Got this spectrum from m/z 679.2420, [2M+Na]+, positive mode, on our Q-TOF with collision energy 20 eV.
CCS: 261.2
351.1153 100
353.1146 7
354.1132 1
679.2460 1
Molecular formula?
C15H21FN2O3S
Anyone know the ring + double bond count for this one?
6
